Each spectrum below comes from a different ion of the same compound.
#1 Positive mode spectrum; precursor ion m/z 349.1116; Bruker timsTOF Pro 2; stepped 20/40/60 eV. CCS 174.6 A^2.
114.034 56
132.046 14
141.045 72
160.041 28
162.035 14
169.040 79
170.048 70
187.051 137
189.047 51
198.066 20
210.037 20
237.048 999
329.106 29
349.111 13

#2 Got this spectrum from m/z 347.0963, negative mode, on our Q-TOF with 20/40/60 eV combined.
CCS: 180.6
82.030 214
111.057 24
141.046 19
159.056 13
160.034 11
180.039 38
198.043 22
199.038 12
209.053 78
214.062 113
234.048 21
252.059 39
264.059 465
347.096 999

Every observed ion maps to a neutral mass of 348.1043 from 349.1116 as [M+H]+, 348.1036 from 347.0963 as [M-H]-.
FORMULA	C16H14F2N4O3
FRAGMENTS	from the [M+H]+ precursor, 237.048 C11H7F2N2O2+, 170.048 C10H6N2O+, 169.040 C10H5N2O+, 141.045 C9H5N2+
SMILES	Cc1cc(CNC(=O)c2c[nH]nc2-c2cccc(OC(F)F)c2)no1
